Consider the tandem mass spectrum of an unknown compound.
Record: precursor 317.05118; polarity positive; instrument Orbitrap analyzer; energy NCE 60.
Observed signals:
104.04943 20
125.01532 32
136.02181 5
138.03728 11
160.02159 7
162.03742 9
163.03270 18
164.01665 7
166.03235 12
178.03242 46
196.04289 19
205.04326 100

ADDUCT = [M+H]+
NEUTRAL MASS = 316.0437
PRECURSOR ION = C16H14ClN2OS+
FRAGMENTS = 205.04326 C10H9N2OS+; 163.03270 C8H7N2S+; 125.01532 C7H6Cl+
DIAGNOSTIC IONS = 125.01532 = chlorobenzyl
FORMULA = C16H13ClN2OS
RDBE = 11
GROUPS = benzene ring, thiophene, pyrimidine, aryl chloride
SMILES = O=c1[nH]c(Cc2ccc(Cl)cc2)nc2sc3c(c12)CCC3
